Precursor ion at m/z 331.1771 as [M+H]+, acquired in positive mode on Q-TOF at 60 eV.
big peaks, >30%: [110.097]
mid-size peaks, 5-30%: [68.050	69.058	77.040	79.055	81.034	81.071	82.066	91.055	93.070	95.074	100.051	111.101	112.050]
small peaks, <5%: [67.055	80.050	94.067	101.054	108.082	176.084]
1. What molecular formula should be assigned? C17H22N4O3
2. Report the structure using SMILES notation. O=C(CCc1ccco1)N1CCC(C2CC2)C1c1n[nH]c(=O)n1C
